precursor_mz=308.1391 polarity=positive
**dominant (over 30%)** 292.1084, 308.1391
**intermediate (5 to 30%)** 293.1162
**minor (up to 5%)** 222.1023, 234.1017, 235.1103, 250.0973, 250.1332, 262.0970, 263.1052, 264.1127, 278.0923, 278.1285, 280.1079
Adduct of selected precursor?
[M+H]+
Possible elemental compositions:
C18H17N3O2 (-0.8 ppm), C10H19ClFN7O (-1.8 ppm), C13H18ClN7 (+2.0 ppm), C11H22F4NO2P (-2.0 ppm), C13H20F3N3S (-3.8 ppm); 16 CHNOPSFCl formulas within 5 ppm
Provide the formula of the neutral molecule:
C18H17N3O2
Which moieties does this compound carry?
nitrile; benzene ring; pyridine
Structure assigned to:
2-amino-4-(1,3-benzodioxol-5-yl)-8-methyl-5,6,7,8-tetrahydro-3-quinolinecarbonitrile
Structure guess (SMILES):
CC1CCCc2c1nc(N)c(C#N)c2-c1ccc2c(c1)OCO2
MS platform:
Orbitrap ID-X
Energy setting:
merged NCE 15/20/60
